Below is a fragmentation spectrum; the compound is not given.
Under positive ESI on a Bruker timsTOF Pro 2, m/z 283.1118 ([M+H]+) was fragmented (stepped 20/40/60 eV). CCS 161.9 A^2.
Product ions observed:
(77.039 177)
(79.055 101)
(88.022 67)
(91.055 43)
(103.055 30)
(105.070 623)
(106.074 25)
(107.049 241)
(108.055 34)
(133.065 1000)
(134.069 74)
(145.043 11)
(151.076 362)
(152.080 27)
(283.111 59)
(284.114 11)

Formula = C13H18N2O3S
Smiles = O=C(NCc1ccccc1OCCO)C1CSCN1
